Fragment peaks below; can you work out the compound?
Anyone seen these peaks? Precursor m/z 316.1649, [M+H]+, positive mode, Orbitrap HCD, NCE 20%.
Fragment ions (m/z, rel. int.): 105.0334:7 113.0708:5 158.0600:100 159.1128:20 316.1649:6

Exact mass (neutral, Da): 315.1583
PRECURSOR_FORMULA: C17H22N3O3+
Peak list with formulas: 159.1128 C7H15N2O2+, 158.0600 C10H8NO+, 113.0708 C5H9N2O+
Which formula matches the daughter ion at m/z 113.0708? C5H9N2O+
Interpret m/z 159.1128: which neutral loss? C10H7NO
Chemical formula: C17H21N3O3
Double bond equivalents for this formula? 9
Groups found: tertiary amine, carbamate, benzene ring, piperazine
Best-matching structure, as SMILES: CCOC(=O)N1CCN(Cc2cnoc2-c2ccccc2)CC1
Compound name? ETHYL 4-[(5-PHENYL-1,2-OXAZOL-4-YL)METHYL]PIPERAZINE-1-CARBOXYLATE
